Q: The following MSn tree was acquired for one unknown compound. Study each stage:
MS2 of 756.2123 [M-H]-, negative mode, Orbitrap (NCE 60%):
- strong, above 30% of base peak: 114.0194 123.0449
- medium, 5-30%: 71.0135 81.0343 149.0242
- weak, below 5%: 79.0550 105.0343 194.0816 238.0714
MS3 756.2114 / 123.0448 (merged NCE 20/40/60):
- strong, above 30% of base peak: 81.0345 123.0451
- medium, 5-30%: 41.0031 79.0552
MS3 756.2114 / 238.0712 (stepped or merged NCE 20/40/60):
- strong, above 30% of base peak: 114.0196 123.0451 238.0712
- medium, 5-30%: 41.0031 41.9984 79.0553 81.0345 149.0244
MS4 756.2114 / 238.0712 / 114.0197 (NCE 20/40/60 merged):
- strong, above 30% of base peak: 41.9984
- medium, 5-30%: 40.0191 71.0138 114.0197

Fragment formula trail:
C36H38NO17-, minus C29H31NO15 gives C7H7O2-
C36H38NO17-, minus C25H26O12 gives C11H12NO5-, minus C7H8O2 gives C4H4NO3-
Molecular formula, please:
C36H39NO17
Annotated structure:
COc1cc(C)c(C(=O)Oc2cc(C)c(C(=O)Oc3cc(C)c(C(=O)NC(C)C(=O)O)c(O)c3)c(OC3OC(CO)C(O)C(O)C3OC(C)=O)c2)c(O)c1
Name:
Amidepsine I
